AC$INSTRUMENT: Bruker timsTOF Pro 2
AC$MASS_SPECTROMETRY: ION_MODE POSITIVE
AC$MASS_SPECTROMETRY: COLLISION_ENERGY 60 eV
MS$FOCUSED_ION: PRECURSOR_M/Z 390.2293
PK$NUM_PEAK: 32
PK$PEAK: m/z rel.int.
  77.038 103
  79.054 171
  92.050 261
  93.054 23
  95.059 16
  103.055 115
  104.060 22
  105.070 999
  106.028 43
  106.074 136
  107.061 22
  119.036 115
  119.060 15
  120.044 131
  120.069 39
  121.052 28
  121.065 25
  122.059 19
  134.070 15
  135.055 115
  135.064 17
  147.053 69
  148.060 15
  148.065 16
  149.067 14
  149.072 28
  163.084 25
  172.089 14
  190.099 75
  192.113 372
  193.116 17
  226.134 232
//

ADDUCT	[M+H]+
NEUTRAL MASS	389.2216
PRECURSOR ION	C23H28N5O+
FRAGMENTS	226.134 C14H16N3+; 192.113 C10H14N3O+; 135.055 C7H7N2O+; 120.044 C7H6NO+; 105.070 C8H9+; 103.055 C8H7+; 92.050 C6H6N+; 79.054 C6H7+
DIAGNOSTIC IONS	77.038 = phenyl
FORMULA	C23H27N5O
RDBE	13
GROUPS	amide, tertiary amine, benzene ring, pyridine, imidazole
SMILES	CN(C)Cc1ccc(C(=O)N2CCc3c(ncn3CCc3ccccc3)C2)cn1
